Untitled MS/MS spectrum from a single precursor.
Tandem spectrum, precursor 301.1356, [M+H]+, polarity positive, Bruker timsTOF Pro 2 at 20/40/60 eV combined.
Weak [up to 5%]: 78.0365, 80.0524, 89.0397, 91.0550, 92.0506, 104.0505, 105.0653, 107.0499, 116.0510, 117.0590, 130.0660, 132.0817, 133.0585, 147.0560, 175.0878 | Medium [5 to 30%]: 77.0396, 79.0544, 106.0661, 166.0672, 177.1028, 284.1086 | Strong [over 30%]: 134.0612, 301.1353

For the [M+H]+ case the neutral comes to 301.1356 - 1.0073 = 300.1283 Da.
Elemental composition C17H17FN2O2 (+3.1 ppm, RDBE 10), picked from 37 formulas within 10 ppm.
Proposed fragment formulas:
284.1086 C17H15FNO2+, loss of ammonia (H3N)
166.0672 C9H9FNO+, loss of C8H9NO
79.0544 C6H7+, loss of C11H11FN2O2
Here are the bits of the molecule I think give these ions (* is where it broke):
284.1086 *C(=O)c1cccc(CN2CCOc3cccc(F)c3C2)c1
166.0672 *N1CCOc2cccc(F)c2C1
79.0544 *c1cccc(*)c1
So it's NC(=O)c1cccc(CN2CCOc3cccc(F)c3C2)c1, which fits C17H17FN2O2.
